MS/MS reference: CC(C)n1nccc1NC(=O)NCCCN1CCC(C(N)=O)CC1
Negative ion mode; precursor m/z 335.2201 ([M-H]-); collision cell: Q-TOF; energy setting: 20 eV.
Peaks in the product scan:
335.220 (8) [C16H27N6O2-] / 210.125 (100) [C10H16N3O2-] / 124.088 (16) [C6H10N3-] / 82.041 (3) [C3H4N3-]
Ion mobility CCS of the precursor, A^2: 179.8
